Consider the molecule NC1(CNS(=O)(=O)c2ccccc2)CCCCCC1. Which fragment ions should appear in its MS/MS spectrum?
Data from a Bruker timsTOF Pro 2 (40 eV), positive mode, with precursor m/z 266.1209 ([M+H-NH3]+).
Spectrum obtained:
strong (>30%): 77.0389 [C6H5+]
medium (5-30%): 141.0000 [C6H5O2S+] 109.1018 [C8H13+] 67.0541 [C5H7+] 68.0494 [C4H6N+]
weak (<5%): 82.0649 [C5H8N+] 81.0707 [C6H9+]
CCS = 154.7
